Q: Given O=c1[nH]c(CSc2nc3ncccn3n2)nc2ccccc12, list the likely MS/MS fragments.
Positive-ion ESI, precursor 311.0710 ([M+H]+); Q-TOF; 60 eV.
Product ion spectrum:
m/z 77.0398 (I 13) C6H5+ / m/z 79.0297 (I 10) / m/z 92.0500 (I 16) / m/z 102.0346 (I 20) / m/z 104.0501 (I 21) / m/z 120.0448 (I 26) / m/z 121.0514 (I 19) C5H5N4+ / m/z 129.0450 (I 22) C8H5N2+ / m/z 130.0293 (I 63) C8H4NO+ / m/z 132.0449 (I 13) / m/z 147.0563 (I 100) C8H7N2O+ / m/z 191.0277 (I 22) C9H7N2OS+.
CCS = 166.0
